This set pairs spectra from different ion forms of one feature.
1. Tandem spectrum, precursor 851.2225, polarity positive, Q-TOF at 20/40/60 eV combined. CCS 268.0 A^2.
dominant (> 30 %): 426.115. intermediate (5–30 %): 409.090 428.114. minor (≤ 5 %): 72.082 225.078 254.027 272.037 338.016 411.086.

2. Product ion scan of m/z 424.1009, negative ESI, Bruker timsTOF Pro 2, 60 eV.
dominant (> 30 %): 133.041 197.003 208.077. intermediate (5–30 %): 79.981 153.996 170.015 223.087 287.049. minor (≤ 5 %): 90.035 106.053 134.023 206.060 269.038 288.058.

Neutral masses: 425.1076 from 851.2225 as [2M+H]+, 425.1082 from 424.1009 as [M-H]-.
Which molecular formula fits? C18H23N3O5S2. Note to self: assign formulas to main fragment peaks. from the [2M+H]+ precursor, 426.115 C18H24N3O5S2+. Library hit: 3-(diethylsulfamoyl)-4-methyl-N-(3-sulfamoylphenyl)benzamide. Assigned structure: CCN(CC)S(=O)(=O)c1cc(C(=O)Nc2cccc(S(N)(=O)=O)c2)ccc1C.
